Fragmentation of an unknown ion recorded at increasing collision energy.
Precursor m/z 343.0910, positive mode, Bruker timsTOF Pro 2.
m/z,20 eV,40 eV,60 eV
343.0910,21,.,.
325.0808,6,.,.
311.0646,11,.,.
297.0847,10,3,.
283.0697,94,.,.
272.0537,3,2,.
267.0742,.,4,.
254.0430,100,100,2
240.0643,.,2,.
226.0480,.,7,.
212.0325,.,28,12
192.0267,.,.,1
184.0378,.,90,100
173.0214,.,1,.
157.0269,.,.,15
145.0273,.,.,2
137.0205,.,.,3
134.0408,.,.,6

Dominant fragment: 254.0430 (C12H7F3NO2+) at low energy, 184.0378 (C9H5F3N+) at high energy.
Q: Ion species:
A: [M+H]+
Q: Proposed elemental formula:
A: C15H13F3N2O4
Q: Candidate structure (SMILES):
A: COC(=O)CNC(=O)c1nc(-c2cccc(C(F)(F)F)c2)oc1C
